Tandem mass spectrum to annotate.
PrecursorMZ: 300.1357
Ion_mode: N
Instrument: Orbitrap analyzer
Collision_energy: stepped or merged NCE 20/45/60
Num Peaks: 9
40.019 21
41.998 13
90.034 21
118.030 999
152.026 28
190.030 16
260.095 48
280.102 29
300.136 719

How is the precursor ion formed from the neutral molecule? [M-H]-. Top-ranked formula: C16H19N3O3. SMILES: CC1(C)CC(NC(=O)c2cc(-c3ccccc3O)n[nH]2)CO1.
